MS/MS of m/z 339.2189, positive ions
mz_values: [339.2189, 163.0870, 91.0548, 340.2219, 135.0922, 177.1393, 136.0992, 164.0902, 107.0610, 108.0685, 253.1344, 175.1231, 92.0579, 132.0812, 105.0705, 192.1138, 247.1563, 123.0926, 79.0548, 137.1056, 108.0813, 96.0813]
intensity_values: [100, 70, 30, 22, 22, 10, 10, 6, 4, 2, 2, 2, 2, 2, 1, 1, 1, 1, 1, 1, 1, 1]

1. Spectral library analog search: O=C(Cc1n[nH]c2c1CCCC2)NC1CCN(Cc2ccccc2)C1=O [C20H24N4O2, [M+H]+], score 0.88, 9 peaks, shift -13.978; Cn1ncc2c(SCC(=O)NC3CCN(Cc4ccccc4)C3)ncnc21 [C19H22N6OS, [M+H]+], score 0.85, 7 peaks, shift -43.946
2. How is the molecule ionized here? [M+H]+
3. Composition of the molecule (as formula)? C20H26N4O
4. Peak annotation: 177.1393 C11H17N2+; 163.0870 C9H11N2O+; 135.0922 C8H11N2+; 107.0610 C6H7N2+; 91.0548 C7H7+
5. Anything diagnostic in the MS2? 91.0548 = benzyl/tropylium
6. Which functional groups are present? amide; tertiary amine; benzene ring; piperazine; imidazole
7. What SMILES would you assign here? O=C(Cn1cnc2c1CCCC2)N1CCN(Cc2ccccc2)CC1
8. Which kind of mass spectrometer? Bruker timsTOF Pro 2
9. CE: 20/40/60 eV combined
10. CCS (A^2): 193.7
